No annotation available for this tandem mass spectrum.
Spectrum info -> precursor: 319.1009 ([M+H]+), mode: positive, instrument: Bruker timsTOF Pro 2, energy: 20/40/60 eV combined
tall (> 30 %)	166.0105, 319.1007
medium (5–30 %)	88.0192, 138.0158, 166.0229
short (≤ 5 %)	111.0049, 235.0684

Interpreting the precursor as [M+H]+ gives M = 319.1009 - 1.0073, i.e. 318.0936 Da.
Accurate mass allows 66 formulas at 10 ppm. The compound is C15H12F2N4O2 (+2.5 ppm, 11 rings plus double bonds).
Product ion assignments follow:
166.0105 C8H2F2NO+, loss of C7H11N3O
138.0158 C7H2F2N+, loss of C8H11N3O2
Substructures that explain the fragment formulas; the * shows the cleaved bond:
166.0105 *C(=O)c1c(F)cc(C#N)cc1F
138.0158 *c1c(F)cc(C#N)cc1F
Structure: N#Cc1cc(F)c(C(=O)N2CCC(c3nc(C)no3)C2)c(F)c1 (C15H12F2N4O2).
